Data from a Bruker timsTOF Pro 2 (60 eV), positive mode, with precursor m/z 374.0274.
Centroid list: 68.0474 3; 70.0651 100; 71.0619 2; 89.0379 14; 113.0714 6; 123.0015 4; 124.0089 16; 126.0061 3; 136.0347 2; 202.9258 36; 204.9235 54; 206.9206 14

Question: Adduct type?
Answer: [M+H]+
Question: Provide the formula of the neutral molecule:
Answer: C14H17BrClN3O2
Question: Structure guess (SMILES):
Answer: C(c1cc(Br)ccc1Cl)N(C)C(=O)C1CCCN1C(N)=O
